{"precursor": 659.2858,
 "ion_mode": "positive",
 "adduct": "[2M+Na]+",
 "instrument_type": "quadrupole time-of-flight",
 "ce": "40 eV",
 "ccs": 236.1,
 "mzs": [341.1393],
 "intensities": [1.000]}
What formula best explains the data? C16H19FN4O2. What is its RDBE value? 9.
